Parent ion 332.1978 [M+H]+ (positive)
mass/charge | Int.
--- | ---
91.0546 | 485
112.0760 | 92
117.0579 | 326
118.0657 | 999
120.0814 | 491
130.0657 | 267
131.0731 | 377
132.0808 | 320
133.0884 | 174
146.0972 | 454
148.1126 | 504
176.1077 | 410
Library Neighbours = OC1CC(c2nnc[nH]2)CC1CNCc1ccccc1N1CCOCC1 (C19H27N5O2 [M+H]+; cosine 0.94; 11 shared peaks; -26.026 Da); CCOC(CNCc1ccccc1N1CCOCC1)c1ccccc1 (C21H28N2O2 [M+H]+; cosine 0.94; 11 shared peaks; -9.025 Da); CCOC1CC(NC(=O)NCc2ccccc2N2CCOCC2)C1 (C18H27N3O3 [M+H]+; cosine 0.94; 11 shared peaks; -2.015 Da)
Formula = C18H25N3O3
Fragments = 176.1077 C11H14NO+, 148.1126 C10H14N+, 146.0972 C10H12N+, 131.0731 C9H9N+, 120.0814 C8H10N+, 118.0657 C8H8N+, 117.0579 C8H7N+, 91.0546 C7H7+
Smiles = O=C1CCCCC(C(=O)NCc2ccccc2N2CCOCC2)N1
Instrument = Bruker timsTOF Pro 2
Collision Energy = 60 eV
Ccs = 179.1
